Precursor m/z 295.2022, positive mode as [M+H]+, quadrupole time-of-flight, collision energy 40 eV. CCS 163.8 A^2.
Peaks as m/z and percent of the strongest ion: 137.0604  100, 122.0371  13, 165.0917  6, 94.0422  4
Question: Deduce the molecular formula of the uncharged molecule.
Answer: C16H26N2O3
Question: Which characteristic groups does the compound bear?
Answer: methoxy, secondary amine, tertiary amine, benzene ring, morpholine
Question: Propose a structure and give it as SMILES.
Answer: CCOc1ccc(CNCC2CN(C)CCO2)cc1OC
